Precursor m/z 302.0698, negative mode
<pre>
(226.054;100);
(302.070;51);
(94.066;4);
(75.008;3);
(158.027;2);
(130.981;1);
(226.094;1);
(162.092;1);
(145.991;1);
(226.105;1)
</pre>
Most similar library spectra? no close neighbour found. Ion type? [M-H]-. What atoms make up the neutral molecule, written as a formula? C12H17NO6S. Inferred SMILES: COCC1(C(=O)O)CCN(S(=O)(=O)c2ccoc2)CC1. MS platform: Orbitrap ID-X. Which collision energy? 20% (normalized).
